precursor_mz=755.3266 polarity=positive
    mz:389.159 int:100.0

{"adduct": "[2M+Na]+", "formula": "C20H22N4O3", "precursor_ion": "C40H44N8NaO6+", "instrument": "Bruker timsTOF Pro 2", "collision_energy": "20/40/60 eV combined", "ccs": "272.3"}
